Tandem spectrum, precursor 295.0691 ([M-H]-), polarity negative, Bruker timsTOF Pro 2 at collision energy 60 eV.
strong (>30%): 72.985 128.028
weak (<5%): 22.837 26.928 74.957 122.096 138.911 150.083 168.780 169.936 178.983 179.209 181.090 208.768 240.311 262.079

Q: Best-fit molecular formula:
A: C12H16N4OS2
Q: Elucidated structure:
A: s1c(CC)nnc1NC(=O)NC(C)(C)c1cccs1
Q: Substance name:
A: 3-(5-ethyl-1,3,4-thiadiazol-2-yl)-1-[2-(thiophen-2-yl)propan-2-yl]urea
